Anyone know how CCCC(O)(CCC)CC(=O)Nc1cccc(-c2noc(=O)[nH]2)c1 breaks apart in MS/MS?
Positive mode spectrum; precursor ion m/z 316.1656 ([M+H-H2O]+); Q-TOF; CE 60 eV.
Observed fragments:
30-100%:
90.0346 [C6H4N+], 105.0454
5-30%:
78.0346, 117.0455 [C7H5N2+], 176.0468 [C8H6N3O2+]
0-5%:
80.0499 [C5H6N+], 93.0567, 107.0612
